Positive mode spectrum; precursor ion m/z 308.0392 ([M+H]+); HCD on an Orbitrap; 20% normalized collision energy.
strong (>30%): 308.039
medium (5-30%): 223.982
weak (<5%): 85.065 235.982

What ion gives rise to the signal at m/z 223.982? C8H7BrN3+
Anyone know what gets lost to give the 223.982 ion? C5H8O
What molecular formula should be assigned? C13H14BrN3O
Any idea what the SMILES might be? Brc1ccc2nc(NCC3CCCO3)ncc2c1
